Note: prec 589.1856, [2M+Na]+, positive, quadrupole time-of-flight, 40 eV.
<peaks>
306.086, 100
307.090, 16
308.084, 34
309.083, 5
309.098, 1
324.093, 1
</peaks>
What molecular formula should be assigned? C14H18ClNO3. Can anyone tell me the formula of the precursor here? C28H36Cl2N2NaO6+. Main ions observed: 306.086 C14H18ClNNaO3+.
